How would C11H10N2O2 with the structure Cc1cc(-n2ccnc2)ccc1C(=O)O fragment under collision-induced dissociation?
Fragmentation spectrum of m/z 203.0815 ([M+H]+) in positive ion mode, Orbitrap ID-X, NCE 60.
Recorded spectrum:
159.0918/10
157.0761/9
130.0651/12
118.0650/31
117.0572/100
105.0697/16
95.0490/10
91.0541/9
90.0462/5
79.0540/12
77.0384/8
42.0337/7
